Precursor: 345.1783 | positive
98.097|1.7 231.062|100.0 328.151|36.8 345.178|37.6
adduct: [M+H]+
neutral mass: 344.1700
candidate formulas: C18H27F2O2P (-1.9 ppm), C20H22F2N2O (+2.9 ppm), C11H28N4O6S (-5.6 ppm), C12H30ClN4O3P (-9.8 ppm); 47 CHNOPSFCl formulas within 10 ppm
formula: C20H22F2N2O
smiles: Cc1cc(F)ccc1-c1ccc(C(=O)N2CCC(N)CC2C)cc1F
instrument: Bruker timsTOF Pro 2
collision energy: 20 eV
ccs: 187.1
